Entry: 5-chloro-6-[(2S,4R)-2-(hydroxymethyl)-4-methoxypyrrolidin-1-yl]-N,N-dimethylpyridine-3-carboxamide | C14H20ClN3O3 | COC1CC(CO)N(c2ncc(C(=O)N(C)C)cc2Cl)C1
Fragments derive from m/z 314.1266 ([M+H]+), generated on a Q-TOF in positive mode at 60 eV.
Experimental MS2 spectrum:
111.996:67 <C5H3ClN+>
117.045:34 <C7H5N2+>
151.007:63 <C7H4ClN2+>
152.014:41
153.022:100 <C7H6ClN2+>
165.022:36 <C8H6ClN2+>
181.017:63 <C8H6ClN2O+>
224.059:57 <C10H11ClN3O+>
CCS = 173.8
